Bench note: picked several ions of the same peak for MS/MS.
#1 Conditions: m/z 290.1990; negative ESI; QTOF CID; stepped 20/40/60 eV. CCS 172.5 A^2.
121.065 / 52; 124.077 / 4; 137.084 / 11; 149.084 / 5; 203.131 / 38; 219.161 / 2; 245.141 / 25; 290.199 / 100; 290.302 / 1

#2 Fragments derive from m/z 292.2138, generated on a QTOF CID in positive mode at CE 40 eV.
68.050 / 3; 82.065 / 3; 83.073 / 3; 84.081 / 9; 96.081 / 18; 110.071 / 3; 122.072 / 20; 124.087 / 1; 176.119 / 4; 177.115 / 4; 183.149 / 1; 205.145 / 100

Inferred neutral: 291.2063 from 290.1990 as [M-H]-; 291.2065 from 292.2138 as [M+H]+
- Neutral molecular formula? C15H25N5O
- Assign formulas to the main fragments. from the [M-H]- precursor, 245.141 C13H17N4O-, 203.131 C11H15N4-, 149.084 C7H9N4-, 137.084 C6H9N4-, 121.065 C8H9O-
- SMILES: CCNC(=O)CC1CCCCN1Cc1nc(C2CC2)n[nH]1
